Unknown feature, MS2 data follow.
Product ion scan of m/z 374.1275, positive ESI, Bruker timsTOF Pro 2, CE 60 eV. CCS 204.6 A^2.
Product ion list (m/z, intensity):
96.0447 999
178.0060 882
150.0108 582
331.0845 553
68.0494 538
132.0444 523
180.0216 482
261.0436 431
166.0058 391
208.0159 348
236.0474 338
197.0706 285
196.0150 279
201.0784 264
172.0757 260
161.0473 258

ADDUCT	[M+H]+
FORMULA	C19H20ClN3O3
SMILES	CN1CCc2nc(C=Cc3cc(Cl)c4c(c3)OCCCO4)[nH]c(=O)c2C1
